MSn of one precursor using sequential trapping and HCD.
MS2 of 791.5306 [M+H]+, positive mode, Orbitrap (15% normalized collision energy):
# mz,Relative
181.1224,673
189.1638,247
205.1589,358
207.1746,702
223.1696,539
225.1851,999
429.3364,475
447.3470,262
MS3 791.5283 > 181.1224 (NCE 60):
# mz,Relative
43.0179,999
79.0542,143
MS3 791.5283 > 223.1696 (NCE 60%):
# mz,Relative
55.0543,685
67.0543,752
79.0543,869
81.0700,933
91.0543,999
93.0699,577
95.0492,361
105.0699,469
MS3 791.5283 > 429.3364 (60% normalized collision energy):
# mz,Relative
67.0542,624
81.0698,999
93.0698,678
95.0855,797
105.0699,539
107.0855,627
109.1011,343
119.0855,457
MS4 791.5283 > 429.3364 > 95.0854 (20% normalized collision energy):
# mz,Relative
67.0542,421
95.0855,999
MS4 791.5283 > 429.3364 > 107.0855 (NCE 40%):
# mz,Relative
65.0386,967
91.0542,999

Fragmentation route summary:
C45H75O11+ -(C34H58O9)-> C11H17O2+
Question: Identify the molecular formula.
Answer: C45H74O11
Question: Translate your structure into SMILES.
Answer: OC1C(C)CC=CC=CC(CC)CCC2OC3(CCC(C)C(CC(C)O)O3)C(C)C(OC(=O)C=CC(C)C(O)C(C)C(=O)C(C)C(O)C(C)C(=O)C1(C)O)C2C
Question: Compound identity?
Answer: Oligomycin A
Question: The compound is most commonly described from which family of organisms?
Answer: Streptomycetaceae
